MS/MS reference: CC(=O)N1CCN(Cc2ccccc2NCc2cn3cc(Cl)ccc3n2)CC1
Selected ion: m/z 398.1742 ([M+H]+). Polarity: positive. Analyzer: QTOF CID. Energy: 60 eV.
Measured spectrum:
91.0550: 20
111.9953: 45
115.0551: 13
117.0578: 11
132.0813: 9
139.0060: 10
142.0657: 14
143.0734: 16
153.0218: 100
158.0840: 10
165.0215: 41
253.0536: 10
254.0510: 10
268.0648: 9
270.0800: 17
Ion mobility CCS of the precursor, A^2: 192.3
